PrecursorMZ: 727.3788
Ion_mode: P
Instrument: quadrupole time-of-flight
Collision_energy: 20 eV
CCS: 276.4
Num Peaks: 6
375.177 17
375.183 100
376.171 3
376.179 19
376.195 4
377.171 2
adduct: [2M+Na]+
formula: C17H28N4O2S
fragments: 375.183 C17H28N4NaO2S+
rdbe: 6
